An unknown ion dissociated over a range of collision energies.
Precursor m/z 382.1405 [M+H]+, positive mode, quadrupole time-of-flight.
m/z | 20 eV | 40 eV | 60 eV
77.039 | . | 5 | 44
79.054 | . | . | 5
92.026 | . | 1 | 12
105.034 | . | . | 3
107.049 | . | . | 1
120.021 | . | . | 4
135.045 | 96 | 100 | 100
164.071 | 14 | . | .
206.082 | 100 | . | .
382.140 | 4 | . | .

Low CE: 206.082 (C11H12NO3+) most intense. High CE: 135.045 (C8H7O2+) most intense.
Question: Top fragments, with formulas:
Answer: 206.082 C11H12NO3+; 164.071 C9H10NO2+; 135.045 C8H7O2+; 77.039 C6H5+
Question: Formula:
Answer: C20H19N3O5
Question: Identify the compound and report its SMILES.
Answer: CN1C(=O)c2ccc(NC(=O)CCNC(=O)c3ccccc3OC)cc2C1=O
